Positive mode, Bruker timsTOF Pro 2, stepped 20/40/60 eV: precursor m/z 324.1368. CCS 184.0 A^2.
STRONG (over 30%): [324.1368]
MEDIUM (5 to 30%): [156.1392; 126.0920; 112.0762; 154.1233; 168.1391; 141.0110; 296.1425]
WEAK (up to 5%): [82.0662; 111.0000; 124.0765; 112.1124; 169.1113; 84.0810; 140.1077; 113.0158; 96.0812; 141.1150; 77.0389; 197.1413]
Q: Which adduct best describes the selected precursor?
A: [M+H]+
Q: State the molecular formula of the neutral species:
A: C17H22ClNO3
Q: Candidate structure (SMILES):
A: O1CCC(C2CCN(C(=O)COc3ccc(Cl)cc3)CC2)C1
Q: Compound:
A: 2-(4-chlorophenoxy)-1-[4-(oxolan-3-yl)piperidin-1-yl]ethan-1-one
